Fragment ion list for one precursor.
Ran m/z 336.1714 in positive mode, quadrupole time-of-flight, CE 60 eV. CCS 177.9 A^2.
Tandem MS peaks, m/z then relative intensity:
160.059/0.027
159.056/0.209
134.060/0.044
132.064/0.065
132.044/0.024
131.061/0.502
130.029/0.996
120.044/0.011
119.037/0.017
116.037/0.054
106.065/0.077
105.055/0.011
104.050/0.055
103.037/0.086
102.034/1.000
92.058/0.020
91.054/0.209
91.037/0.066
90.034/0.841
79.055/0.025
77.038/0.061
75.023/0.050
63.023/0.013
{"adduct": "[M+H]+", "formula": "C20H21N3O2", "smiles": "Cc1ccccc1N(C(=O)c1nn(C)c(=O)c2ccccc12)C(C)C"}
